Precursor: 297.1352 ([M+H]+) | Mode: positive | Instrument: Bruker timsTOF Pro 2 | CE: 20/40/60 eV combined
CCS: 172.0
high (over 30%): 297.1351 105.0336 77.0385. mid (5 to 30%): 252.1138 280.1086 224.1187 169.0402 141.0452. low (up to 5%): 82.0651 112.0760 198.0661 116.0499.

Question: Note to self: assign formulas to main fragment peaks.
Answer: 280.1086 C16H14N3O2+, 252.1138 C15H14N3O+, 77.0385 C6H5+
Question: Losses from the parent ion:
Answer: H3N (ammonia) to 280.1086; CH3NO (formamide (or NH3 + CO)) to 252.1138
Question: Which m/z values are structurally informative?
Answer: 77.0385 = phenyl
Question: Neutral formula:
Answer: C16H16N4O2
Question: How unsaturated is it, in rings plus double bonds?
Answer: 11
Question: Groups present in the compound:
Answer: amide, aniline nitrogen, nitrile, benzene ring, piperidine
Question: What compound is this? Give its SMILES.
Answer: N#Cc1nc(-c2ccccc2)oc1N1CCC(C(N)=O)CC1
Question: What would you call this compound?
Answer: 1-(4-cyano-2-phenyl-1,3-oxazol-5-yl)piperidine-4-carboxamide
